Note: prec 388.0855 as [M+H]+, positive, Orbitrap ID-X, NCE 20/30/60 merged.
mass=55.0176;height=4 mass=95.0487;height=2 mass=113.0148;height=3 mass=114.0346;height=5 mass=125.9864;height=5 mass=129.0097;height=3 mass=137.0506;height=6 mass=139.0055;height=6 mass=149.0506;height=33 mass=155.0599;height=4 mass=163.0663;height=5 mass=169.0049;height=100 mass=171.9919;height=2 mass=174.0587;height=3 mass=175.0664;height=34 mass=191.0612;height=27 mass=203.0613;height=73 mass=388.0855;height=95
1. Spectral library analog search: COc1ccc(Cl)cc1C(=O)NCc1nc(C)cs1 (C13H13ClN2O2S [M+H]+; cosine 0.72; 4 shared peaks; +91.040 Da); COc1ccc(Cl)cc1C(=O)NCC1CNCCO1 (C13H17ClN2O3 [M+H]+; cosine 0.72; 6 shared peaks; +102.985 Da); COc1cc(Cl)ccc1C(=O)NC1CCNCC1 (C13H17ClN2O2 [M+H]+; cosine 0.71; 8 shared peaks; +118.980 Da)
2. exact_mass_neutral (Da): 387.0786
3. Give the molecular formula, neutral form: C19H15ClFN3O3
4. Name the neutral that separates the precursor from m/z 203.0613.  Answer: C8H8ClNO2
5. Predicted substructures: amide, methoxy, benzene ring, pyridine, pyrimidine, aryl fluoride, aryl chloride
6. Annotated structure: COc1ccc(Cl)cc1C(=O)N1CCc2nc3ccc(F)cn3c(=O)c2C1
